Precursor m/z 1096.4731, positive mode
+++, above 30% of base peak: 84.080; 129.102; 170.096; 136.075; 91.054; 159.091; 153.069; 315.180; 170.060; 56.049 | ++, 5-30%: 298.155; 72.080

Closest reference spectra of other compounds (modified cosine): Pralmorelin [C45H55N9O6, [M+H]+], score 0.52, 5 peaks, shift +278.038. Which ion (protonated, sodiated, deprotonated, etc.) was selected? [M+H]+. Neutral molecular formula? C54H69N11O10S2. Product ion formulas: 170.096 C12H12N+, 159.091 C10H11N2+, 136.075 C8H10NO+, 91.054 C7H7+, 72.080 C4H10N+, 56.049 C3H6N+. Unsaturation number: 26. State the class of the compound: Carboxylic acids and derivatives / Amino acids, peptides, and analogues. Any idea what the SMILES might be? N(C(=O)C1CSSCC(NC(=O)C(N)Cc2ccc3ccccc3c2)C(=O)NC(Cc2ccc(O)cc2)C(=O)NC(Cc2c[nH]c3ccccc23)C(=O)NC(CCCCN)C(=O)NC(C(C)C)C(=O)N1)C(C(N)=O)C(C)O. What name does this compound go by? Lanreotide. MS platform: Orbitrap ID-X, MSn scans merged into one pseudo-MS2. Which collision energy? stepped or merged NCE 20/30/40/60.
